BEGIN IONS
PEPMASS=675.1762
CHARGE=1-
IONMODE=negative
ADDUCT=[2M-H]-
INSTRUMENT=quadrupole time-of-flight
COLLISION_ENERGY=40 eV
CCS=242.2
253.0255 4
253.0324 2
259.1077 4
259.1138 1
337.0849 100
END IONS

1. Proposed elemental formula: C13H17F3N2O3S
